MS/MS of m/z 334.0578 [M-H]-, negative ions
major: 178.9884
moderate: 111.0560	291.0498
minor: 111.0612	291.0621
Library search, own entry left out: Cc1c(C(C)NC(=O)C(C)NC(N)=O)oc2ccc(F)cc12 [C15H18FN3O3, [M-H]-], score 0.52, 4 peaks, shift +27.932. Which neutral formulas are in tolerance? C13H13ClF3N3O2 (+0.7 ppm), C11H12F3N5O2S (-3.9 ppm), C10H15Cl2N7O2 (-4.0 ppm), C19H8F3N3 (-5.8 ppm); 83 CHNOPSFCl formulas within 10 ppm. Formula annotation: C13H13ClF3N3O2. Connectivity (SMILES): NC(=O)N1CCC(NC(=O)c2cc(Cl)cc(C(F)(F)F)c2)C1. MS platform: Bruker timsTOF Pro 2. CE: 40 eV. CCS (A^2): 175.3.
